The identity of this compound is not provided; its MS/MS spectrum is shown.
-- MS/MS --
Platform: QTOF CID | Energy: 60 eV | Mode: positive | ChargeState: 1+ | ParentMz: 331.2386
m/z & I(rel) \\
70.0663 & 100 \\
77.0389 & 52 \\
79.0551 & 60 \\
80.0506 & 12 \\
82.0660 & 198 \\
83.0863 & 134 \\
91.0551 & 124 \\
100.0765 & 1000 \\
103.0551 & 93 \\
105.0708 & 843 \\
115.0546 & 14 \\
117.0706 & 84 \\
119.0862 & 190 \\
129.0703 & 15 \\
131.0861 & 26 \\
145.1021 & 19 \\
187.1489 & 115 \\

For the [M+H]+ case the neutral comes to 331.2386 - 1.0073 = 330.2313 Da.
14 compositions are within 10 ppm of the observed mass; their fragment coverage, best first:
C20H30N2O2 +1.8 ppm, 100%
C13H27FN8O +6.5 ppm, 92%
C16H26N8 +9.9 ppm, 68%
C13H30N8S -0.3 ppm, 56%
C15H28F2N6 -9.2 ppm, 56%
Chosen: C20H30N2O2. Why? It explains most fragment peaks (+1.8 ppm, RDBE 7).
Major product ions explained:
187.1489 C14H19+, loss of C6H12N2O2
119.0862 C9H11+, loss of C11H20N2O2
105.0708 C8H9+, loss of C12H22N2O2
103.0551 C8H7+, loss of C12H24N2O2
100.0765 C5H10NO+, loss of C15H21NO
91.0551 C7H7+, loss of C13H24N2O2; benzyl/tropylium
83.0863 C6H11+, loss of C14H20N2O2
82.0660 C5H8N+, loss of C15H23NO2
70.0663 C4H8N+, loss of C16H23NO2
Fragmentation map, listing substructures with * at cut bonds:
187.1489 *CCc1ccc(C2CCCCC2)cc1
105.0708 *CCc1ccc(*)cc1
103.0551 *CCc1ccc(*)cc1
100.0765 *C1(N)CCOCC1
Our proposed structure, NC1(C(=O)NCCc2ccc(C3CCCCC3)cc2)CCOCC1, matches the formula C20H30N2O2.
